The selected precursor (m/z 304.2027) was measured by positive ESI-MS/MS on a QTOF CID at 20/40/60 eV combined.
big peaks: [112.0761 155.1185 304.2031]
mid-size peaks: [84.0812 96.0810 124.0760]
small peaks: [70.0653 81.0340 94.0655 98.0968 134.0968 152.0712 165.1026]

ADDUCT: [M+H]+
FORMULA: C17H25N3O2
SMILES: CCc1cccc(NC(=O)CN2CCCC(C(=O)NC)C2)c1
